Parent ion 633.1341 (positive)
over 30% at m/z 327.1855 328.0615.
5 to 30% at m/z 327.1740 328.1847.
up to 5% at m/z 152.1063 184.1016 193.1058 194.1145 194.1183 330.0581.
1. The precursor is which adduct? [2M+Na]+
2. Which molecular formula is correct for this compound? C15H15NO4S
3. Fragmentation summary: 328.0615 C15H15NNaO4S+
4. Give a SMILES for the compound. Cc1c(C(=O)N2CCOC(C(=O)O)C2)sc2ccccc12
5. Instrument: Bruker timsTOF Pro 2
6. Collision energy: 20/40/60 eV combined
7. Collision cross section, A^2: 238.1
